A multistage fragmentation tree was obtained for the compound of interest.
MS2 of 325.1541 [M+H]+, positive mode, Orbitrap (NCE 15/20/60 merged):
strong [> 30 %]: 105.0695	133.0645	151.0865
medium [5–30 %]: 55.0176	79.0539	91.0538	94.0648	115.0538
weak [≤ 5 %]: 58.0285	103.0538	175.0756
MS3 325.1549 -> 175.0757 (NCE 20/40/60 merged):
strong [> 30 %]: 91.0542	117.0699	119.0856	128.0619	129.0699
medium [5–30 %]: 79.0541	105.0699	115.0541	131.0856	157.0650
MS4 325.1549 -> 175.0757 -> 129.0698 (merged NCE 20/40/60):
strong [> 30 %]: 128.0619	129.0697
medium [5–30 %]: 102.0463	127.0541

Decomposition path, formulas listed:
C19H21N2O3+ -(C8H10N2O)-> C11H11O2+ -(CH2O2)-> C10H9+
1. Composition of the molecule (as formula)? C19H20N2O3
2. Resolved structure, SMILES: CNC(=O)c1cccc(NC(=O)CC2OCCc3ccccc32)c1
